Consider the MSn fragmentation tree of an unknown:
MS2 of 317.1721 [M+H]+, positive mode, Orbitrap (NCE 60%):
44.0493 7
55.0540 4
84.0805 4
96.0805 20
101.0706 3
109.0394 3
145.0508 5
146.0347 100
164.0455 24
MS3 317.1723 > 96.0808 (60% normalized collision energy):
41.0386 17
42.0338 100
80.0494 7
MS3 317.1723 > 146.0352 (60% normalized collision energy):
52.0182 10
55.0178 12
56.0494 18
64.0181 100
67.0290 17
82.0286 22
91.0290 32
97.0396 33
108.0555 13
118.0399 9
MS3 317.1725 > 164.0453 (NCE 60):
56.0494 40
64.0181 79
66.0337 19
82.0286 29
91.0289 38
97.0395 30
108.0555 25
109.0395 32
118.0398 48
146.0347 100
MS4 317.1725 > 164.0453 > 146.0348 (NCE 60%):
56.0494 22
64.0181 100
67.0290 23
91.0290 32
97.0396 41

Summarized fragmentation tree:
C15H21N6O2+ -(C9H11N5O2)-> C6H10N+
C15H21N6O2+ -(C8H17N3O)-> C7H4N3O+
1. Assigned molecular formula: C15H20N6O2
2. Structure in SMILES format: CNC(=O)CN1CCC(NC(=O)c2cnn3cccnc23)CC1
